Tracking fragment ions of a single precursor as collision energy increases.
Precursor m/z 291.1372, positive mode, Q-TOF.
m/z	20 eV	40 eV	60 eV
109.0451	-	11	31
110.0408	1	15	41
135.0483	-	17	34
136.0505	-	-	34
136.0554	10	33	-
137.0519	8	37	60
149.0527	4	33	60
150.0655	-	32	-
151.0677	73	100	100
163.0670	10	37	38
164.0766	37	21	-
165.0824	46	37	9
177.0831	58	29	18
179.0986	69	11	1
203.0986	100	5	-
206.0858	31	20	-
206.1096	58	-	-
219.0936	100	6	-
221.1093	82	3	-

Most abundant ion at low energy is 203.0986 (C12H12FN2+); at high energy it is 151.0677 (C8H8FN2+).
adduct	[M+H]+
formula	C13H15FN6O
smiles	CN1CCCN(C(=O)Cn2cnnn2)c2ccc(F)cc21
